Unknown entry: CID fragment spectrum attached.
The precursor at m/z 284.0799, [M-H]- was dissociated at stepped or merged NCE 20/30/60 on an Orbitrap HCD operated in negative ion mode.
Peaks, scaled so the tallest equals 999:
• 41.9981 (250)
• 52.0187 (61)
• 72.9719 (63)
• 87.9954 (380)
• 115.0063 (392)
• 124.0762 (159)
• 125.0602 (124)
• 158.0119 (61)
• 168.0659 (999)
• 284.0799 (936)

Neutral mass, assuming [M-H]-: 284.0799 + 1.0073 = 285.0872 Da.
13 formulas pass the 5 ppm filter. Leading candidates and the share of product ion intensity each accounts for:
C10H12FN5O4 -0.5 ppm, 97%
C11H16N3O4P -2.3 ppm, 100%
C12H16ClN3O3 -3.0 ppm, 98%
C13H11N5O3 +3.5 ppm, 97%
C7H13F2N5O5 -4.6 ppm, 80%
On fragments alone C12H16ClN3O3 and C11H16N3O4P are a draw. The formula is C12H16ClN3O3 (-3.0 ppm, RDBE 6).
So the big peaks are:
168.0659 C8H10NO3-, loss of C4H5ClN2
125.0602 C7H9O2-, loss of C5H6ClN3O
124.0762 C7H10NO-, loss of C5H5ClN2O2
115.0063 C4H4ClN2-, loss of C8H11NO3
41.9981 CNO-, loss of C11H15ClN2O2; cyanate
Fragment-to-structure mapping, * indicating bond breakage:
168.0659 *C(=O)NC1CCC(C(=O)O)CC1
125.0602 *C1CCC(C(=O)O)CC1
115.0063 *c1c(Cl)cnn1C
Spectrum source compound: Cn1ncc(Cl)c1C(=O)NC1CCC(C(=O)O)CC1, C12H16ClN3O3.
